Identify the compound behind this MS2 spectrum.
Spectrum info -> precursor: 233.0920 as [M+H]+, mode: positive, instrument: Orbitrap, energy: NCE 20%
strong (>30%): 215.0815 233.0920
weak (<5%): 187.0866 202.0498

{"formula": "C12H12N2O3", "smiles": "Cn1c(CCC(=O)O)nc2ccccc2c1=O"}
